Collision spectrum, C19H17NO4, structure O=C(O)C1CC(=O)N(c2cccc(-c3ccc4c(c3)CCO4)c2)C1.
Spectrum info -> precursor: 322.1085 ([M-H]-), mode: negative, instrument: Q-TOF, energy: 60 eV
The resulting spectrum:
210.0930: 999
209.0838: 457
99.0086: 321
236.0723: 248
119.0494: 77
208.0745: 68
264.1022: 39
182.0608: 29
143.0506: 24
Collision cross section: 191.9
